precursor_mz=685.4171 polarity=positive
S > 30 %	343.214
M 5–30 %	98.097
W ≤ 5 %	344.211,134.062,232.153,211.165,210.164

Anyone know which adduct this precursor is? [2M+H]+. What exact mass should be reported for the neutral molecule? 342.2056. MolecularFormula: C19H26N4O2. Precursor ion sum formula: C38H53N8O4+. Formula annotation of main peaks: 343.214 C19H27N4O2+, 98.097 C6H12N+. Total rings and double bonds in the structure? 9. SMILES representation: Cc1ccc(CC(=O)N2CCCCCC2c2noc(C(C)C)n2)cn1. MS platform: Bruker timsTOF Pro 2. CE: 40 eV. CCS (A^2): 265.8.
